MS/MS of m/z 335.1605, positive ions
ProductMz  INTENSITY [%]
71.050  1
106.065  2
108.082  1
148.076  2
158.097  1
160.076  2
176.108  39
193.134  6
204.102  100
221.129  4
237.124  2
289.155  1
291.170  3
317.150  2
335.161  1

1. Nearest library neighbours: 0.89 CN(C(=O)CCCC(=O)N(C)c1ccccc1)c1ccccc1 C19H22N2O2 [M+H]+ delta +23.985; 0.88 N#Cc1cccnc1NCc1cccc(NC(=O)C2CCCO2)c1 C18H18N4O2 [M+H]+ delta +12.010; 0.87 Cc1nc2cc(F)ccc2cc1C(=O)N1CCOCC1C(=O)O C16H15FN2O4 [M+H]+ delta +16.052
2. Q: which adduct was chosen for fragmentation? [M+H]+
3. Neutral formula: C17H22N2O5
4. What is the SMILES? CC(C)(C(=O)O)C(=O)NCc1cccc(NC(=O)C2CCCO2)c1
5. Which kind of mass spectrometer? Bruker timsTOF Pro 2
6. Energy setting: 20 eV
7. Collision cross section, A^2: 179.1
